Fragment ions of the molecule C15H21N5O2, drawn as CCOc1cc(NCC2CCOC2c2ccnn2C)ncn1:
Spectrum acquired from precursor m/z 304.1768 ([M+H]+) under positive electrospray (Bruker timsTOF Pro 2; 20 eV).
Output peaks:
124.0508|7 = C5H6N3O+
152.0821|56 = C7H10N3O+
153.1026|100 = C8H13N2O+
165.1025|9 = C9H13N2O+
222.1237|3 = C11H16N3O2+
304.1768|40 = C15H22N5O2+
Ion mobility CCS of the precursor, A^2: 169.1
